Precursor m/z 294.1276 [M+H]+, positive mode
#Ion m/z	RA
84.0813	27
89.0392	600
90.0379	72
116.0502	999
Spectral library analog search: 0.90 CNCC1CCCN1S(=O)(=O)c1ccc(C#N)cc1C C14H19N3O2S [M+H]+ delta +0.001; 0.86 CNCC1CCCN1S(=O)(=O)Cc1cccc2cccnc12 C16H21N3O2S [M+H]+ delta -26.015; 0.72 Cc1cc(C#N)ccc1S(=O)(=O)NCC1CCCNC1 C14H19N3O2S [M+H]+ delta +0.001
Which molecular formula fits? C14H19N3O2S
What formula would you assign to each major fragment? 116.0502 C8H6N+, 90.0379 C3H8NS+, 89.0392 C7H5+
SMILES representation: CNC1CCCN(S(=O)(=O)Cc2cccc(C#N)c2)C1
Which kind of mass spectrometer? Bruker timsTOF Pro 2
Collision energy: 60 eV
Collision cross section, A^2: 169.9
